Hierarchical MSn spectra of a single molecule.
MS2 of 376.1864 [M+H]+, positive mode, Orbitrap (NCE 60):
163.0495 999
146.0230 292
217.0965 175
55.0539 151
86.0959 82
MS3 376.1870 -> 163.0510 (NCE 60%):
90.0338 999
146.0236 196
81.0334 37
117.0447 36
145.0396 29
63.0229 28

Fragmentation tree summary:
C19H26N3O5+ -(C11H19NO3)-> C8H7N2O2+
Candidate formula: C19H25N3O5. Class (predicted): Organic acids and derivatives > Carboxylic acids and derivatives. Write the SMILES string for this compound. C(C)C(C)C(NC(=O)C(C(C)C)n1c(=O)[nH]c2ccccc2c1=O)C(=O)O. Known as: EiM07-17671.
